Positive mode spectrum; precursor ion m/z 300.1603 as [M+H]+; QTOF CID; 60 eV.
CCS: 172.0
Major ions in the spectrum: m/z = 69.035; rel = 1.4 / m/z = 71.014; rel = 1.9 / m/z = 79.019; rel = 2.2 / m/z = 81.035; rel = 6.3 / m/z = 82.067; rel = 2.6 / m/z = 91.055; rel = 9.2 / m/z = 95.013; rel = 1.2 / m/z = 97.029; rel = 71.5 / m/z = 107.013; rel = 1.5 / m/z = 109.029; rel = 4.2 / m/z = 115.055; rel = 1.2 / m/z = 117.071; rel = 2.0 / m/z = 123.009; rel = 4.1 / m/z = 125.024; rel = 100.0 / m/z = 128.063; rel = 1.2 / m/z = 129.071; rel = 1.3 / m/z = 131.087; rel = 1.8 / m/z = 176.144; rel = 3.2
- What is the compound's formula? C18H21NO3
- Output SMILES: O=C(O)c1ccoc1CN1CCC(Cc2ccccc2)CC1
